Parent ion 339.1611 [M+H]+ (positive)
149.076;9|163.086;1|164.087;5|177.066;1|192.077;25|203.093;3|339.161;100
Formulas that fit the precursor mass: C19H19FN4O (-1.4 ppm), C18H23FO5 (+2.6 ppm), C15H28Cl2N2O2 (+3.1 ppm); 24 CHNOPSFCl formulas within 5 ppm. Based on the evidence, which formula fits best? C19H19FN4O. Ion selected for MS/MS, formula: C19H20FN4O+. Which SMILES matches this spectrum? NCc1ccc2nc(C(=O)N3CCCC3c3ccc(F)cc3)cn2c1. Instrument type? Orbitrap ID-X. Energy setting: 20% (normalized).
